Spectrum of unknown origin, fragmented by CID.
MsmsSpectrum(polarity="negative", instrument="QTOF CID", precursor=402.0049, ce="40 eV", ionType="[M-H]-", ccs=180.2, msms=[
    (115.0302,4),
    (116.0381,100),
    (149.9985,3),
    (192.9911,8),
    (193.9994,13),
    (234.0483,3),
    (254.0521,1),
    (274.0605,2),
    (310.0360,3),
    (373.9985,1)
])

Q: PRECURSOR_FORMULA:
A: C14H8ClF3N5O2S-
Q: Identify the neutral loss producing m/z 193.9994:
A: C7H4N4O2S
Q: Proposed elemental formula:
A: C14H9ClF3N5O2S
Q: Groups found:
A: aniline nitrogen; sulfonamide; benzene ring; trifluoromethyl; aryl chloride
Q: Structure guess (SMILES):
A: O=S(=O)(Nc1ccc(Cl)c(C(F)(F)F)c1)c1cccc(-n2cnnn2)c1
